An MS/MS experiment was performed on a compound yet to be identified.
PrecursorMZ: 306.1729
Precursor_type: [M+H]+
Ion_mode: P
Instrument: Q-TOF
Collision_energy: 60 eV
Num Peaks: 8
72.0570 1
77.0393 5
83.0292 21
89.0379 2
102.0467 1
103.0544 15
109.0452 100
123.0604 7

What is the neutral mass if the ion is [M+H]+? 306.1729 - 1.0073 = 305.1656 Da.
Formula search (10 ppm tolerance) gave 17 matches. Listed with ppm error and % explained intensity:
C15H20FN5O +1.4 ppm, 100%
C12H21F2N5O2 -2.3 ppm, 89%
C13H25FN3O2P -4.0 ppm, 89%
C12H24FN5OS -9.6 ppm, 89%
Top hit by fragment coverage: C15H20FN5O [+1.4 ppm, RDBE 8]
Fragment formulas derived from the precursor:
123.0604 C8H8F+, loss of C7H13N5O
109.0452 C7H6F+, loss of C8H15N5O; fluorobenzyl
103.0544 C8H7+, loss of C7H14FN5O
Record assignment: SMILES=CC(C)(C)CC(NC(=O)Cn1cnnn1)c1ccc(F)cc1; formula=C15H20FN5O
